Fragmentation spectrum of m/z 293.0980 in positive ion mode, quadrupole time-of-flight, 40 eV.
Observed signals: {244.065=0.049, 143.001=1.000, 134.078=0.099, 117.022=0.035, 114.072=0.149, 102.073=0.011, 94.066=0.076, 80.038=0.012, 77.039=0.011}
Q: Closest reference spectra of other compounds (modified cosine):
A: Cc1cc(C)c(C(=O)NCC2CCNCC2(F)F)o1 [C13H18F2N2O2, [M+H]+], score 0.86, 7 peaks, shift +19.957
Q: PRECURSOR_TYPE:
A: [M+H]+
Q: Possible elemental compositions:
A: C11H15ClF2N4O (+1.6 ppm), C19H13FO2 (+2.6 ppm), C11H17FN2O4S (+4.9 ppm); 45 CHNOPSFCl formulas within 10 ppm
Q: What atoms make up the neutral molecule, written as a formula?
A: C11H15ClF2N4O
Q: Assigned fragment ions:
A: 244.065 C10H12ClFN3O+; 143.001 C5H4ClN2O+; 134.078 C6H10F2N+; 117.022 C4H6ClN2+; 114.072 C6H9FN+
Q: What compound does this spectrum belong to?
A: 4-chloro-N-[(3,3-difluoropiperidin-4-yl)methyl]-1-methyl-1H-pyrazole-5-carboxamide
Q: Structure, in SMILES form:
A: N(CC1CCNCC1(F)F)C(=O)c1c(Cl)cnn1C
